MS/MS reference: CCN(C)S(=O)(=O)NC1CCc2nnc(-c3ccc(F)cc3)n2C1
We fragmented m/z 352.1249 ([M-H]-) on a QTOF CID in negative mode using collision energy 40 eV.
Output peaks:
s [over 30%]: 137.040, 188.063, 276.049
m [5 to 30%]: 78.973, 172.060, 175.053, 176.063, 206.103, 213.061, 231.101, 231.106, 352.122
Collision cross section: 188.0
